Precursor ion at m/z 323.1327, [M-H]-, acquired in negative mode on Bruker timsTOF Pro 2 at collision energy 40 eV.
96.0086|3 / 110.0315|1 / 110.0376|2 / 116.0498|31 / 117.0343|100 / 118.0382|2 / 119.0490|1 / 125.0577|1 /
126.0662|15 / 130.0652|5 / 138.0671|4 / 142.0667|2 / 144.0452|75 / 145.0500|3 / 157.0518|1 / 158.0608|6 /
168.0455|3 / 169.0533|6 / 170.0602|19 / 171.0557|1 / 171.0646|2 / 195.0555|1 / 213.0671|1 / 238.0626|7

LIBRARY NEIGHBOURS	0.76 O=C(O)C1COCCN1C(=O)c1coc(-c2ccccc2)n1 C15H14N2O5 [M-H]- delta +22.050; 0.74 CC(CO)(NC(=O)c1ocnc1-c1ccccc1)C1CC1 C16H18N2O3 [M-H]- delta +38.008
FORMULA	C15H18F2N4O2
SMILES	CN(C)c1noc(CCC(=O)NC(c2ccccc2)C(F)F)n1
